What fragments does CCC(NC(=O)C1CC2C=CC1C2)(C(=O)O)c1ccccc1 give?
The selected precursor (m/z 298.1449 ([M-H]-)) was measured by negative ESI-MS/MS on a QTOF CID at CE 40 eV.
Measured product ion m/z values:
over 30%: 188.108 [C12H14NO-]. 5 to 30%: 91.054 [C7H7-], 159.068 [C10H9NO-], 176.108 [C11H14NO-], 254.155 [C17H20NO-]. up to 5%: 77.039 [C6H5-], 119.050 [C8H7O-], 160.076 [C10H10NO-], 211.114 [C15H15O-], 237.129 [C17H17O-].
Collision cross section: 249.5
